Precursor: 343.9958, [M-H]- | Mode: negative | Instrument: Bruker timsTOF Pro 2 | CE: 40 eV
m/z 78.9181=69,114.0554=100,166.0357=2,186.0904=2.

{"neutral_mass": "345.0034", "formula": "C13H16BrNO3S", "smiles": "O=C(O)C1CCN(C(=O)CCCc2ccc(Br)s2)C1"}
